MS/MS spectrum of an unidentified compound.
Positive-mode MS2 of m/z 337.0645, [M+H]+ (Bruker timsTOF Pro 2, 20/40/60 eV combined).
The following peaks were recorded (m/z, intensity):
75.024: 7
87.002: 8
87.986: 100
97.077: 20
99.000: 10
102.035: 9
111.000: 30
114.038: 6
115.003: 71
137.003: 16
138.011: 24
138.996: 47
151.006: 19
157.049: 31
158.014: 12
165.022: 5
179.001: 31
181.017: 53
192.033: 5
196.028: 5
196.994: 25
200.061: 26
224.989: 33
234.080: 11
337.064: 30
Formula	C13H13ClN6OS
Smiles	CCCn1nnnc1CSc1nnc(-c2ccccc2Cl)o1
